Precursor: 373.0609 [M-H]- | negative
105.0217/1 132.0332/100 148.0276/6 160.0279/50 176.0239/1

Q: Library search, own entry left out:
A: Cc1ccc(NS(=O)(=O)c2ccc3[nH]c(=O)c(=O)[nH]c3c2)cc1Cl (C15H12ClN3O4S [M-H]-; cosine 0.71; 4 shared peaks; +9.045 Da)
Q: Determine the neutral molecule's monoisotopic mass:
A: 374.0685
Q: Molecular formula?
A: C16H14N4O5S
Q: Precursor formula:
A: C16H13N4O5S-
Q: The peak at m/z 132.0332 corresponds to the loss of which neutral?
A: C9H9N2O4S
Q: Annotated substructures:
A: amide; aniline nitrogen; sulfonamide; benzene ring
Q: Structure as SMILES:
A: CNC(=O)c1ccc(NS(=O)(=O)c2ccc3[nH]c(=O)c(=O)[nH]c3c2)cc1
Q: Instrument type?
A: Bruker timsTOF Pro 2
Q: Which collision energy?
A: 60 eV
Q: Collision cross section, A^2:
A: 172.3
